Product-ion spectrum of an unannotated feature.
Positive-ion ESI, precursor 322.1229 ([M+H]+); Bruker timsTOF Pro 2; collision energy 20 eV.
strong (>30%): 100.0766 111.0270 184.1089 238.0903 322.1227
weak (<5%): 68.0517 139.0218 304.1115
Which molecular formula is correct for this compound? C15H19N3O3S. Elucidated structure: COC1CC(c2nc(C)no2)N(C(=O)C(C)c2ccsc2)C1. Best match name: 1-[(2R,4S)-4-methoxy-2-(3-methyl-1,2,4-oxadiazol-5-yl)pyrrolidin-1-yl]-2-(thiophen-3-yl)propan-1-one.
